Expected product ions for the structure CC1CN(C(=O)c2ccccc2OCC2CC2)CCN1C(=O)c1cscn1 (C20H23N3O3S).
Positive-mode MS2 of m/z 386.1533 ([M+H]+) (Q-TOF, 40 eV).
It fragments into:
strong (>30%): 121.029 [C7H5O2+] 155.028 [C6H7N2OS+] 212.086 [C9H14N3OS+]
medium (5-30%): 111.986 [C4H2NOS+] 133.029 [C8H5O2+] 147.081 [C10H11O+] 169.044 [C7H9N2OS+] 195.059 [C9H11N2OS+]
weak (<5%): 91.055 [C7H7+] 111.002 [C4H3N2S+] 175.076 [C11H11O2+] 194.075 [C9H12N3S+] 266.132
